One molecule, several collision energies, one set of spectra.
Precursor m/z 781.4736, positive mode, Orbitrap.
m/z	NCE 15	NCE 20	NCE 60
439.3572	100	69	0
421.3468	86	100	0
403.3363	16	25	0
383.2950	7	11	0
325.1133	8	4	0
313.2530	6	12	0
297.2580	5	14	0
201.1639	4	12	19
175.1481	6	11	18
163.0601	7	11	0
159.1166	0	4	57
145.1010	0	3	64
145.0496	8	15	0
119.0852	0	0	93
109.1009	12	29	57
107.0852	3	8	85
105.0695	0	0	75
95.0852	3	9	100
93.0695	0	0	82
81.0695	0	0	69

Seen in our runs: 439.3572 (C30H47O2+) tops the low-energy scan, 95.0852 (C7H11+) tops the high-energy scan.
Q: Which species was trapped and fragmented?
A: [M+H-H2O]+
Q: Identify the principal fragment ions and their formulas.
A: 439.3572 C30H47O2+; 421.3468 C30H45O+; 403.3363 C30H43+; 383.2950 C26H39O2+; 313.2530 C22H33O+; 297.2580 C22H33+; 201.1639 C15H21+; 175.1481 C13H19+
Q: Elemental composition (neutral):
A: C42H70O14
Q: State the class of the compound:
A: Steroidal glycosides
Q: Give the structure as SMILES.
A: C1(O)C(CO)OC(OCC(C)=CCCC(CO)C2CCC3(C)C4CCC5C(C)(C)C(OC6OC(CO)C(O)C(O)C6O)CC(O)C56CC46CCC23C)C(O)C1O
